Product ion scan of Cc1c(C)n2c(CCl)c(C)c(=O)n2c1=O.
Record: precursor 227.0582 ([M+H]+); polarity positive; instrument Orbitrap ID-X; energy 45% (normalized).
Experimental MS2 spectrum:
51.0228,4
53.0385,100
81.0333,26
86.9995,31
111.0552,16
113.0709,11
135.0918,5 "C8H11N2+"
147.0322,14
149.0711,33 "C8H9N2O+"
163.0869,22 "C9H11N2O+"
164.0948,17 "C9H12N2O+"
175.0871,13 "C10H11N2O+"
191.0819,14 "C10H11N2O2+"
192.0899,17 "C10H12N2O2+"
199.0638,6 "C9H12ClN2O+"
227.0592,14 "C10H12ClN2O2+"
